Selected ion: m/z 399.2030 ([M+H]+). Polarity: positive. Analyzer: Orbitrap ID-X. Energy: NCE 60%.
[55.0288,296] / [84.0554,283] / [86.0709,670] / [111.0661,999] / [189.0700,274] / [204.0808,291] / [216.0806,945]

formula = C22H22N8
fragments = 216.0806 C16H10N+; 204.0808 C15H10N+; 111.0661 C4H7N4+; 86.0709 C3H8N3+; 55.0288 C2H3N2+
smiles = c12ccccc1c(C=NNC1=NCCN1)c1ccccc1c2C=NNC1=NCCN1
name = Bisantrene
